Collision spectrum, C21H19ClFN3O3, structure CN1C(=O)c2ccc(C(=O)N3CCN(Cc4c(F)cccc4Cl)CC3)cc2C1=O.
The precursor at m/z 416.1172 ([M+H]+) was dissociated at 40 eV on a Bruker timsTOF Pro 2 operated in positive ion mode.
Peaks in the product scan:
|mass/charge|int|
|---|---|
|84.0683|3|
|103.0180|2|
|143.0062|100|
|160.0395|3|
|188.0346|29|
|231.0764|2|
|257.0917|10|
CCS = 203.7
